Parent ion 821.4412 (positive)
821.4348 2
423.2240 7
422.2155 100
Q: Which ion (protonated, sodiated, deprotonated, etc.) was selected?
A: [2M+Na]+
Q: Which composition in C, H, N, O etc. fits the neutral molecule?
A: C21H29N5O3
Q: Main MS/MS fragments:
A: 422.2155 C21H29N5NaO3+
Q: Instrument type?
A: Bruker timsTOF Pro 2
Q: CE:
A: stepped 20/40/60 eV
Q: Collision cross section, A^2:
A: 285.9
